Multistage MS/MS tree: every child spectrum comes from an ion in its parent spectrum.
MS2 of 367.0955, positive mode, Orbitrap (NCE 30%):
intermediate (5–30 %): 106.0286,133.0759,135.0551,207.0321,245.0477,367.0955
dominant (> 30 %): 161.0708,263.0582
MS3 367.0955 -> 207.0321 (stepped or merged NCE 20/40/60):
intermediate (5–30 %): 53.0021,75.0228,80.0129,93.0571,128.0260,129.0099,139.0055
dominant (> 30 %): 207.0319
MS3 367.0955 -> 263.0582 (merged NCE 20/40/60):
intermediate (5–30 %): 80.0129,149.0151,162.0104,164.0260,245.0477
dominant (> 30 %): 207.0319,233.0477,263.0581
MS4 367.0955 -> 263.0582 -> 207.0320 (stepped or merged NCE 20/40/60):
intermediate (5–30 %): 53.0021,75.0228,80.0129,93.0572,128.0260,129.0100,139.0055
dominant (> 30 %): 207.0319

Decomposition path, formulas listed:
C19H16ClN4O2+ -(C9H8N2O)-> C10H8ClN2O+
- Adduct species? [M+H]+
- what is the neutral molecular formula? C19H15ClN4O2
- Annotation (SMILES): O=C(c1cccnc1)N1CC(n2nc(-c3ccc(Cl)cc3)ccc2=O)C1
